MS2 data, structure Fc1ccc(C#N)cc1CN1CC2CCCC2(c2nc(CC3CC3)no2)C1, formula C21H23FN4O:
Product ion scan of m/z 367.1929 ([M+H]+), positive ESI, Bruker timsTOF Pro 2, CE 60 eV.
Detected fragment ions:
strong (>30%): 134.0410 [C8H5FN+]
medium (5-30%): 107.0304 [C7H4F+] 81.0709 [C6H9+]
weak (<5%): 79.0553
